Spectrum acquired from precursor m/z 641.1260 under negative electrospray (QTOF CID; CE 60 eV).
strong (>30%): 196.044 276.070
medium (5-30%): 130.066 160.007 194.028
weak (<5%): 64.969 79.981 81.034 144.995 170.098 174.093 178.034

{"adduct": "[2M-H]-", "formula": "C15H15NO5S", "precursor_ion": "C30H29N2O10S2-", "fragments": "276.070 C14H14NO3S-, 196.044 C9H10NO2S-, 160.007 C5H6NO3S-", "smiles": "Cc1oc(C(=O)O)cc1S(=O)(=O)NC1CCc2ccccc21"}
